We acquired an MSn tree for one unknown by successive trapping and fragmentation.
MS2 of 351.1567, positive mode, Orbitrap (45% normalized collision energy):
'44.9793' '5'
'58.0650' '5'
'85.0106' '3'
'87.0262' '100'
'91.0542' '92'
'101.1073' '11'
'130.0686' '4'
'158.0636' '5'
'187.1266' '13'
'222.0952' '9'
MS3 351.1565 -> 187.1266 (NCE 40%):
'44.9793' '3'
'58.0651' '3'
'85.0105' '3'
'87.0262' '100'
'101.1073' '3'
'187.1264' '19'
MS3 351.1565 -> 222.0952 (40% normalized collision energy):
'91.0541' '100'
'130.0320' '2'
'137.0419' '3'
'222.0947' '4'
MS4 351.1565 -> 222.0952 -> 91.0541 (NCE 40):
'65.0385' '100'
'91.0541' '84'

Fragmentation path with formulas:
C18H27N2OS2+ -(C9H8OS)-> C9H19N2S+
C18H27N2OS2+ -(C6H11NS)-> C12H16NOS+ -(C5H9NOS)-> C7H7+
What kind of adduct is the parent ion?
[M+H]+
Elemental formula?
C18H26N2OS2
Best-matching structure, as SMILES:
O=C(CSCc1ccccc1)N1CCCN(C2CCSC2)CC1
Which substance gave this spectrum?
2-(benzylsulfanyl)-1-[4-(thiolan-3-yl)-1,4-diazepan-1-yl]ethan-1-one
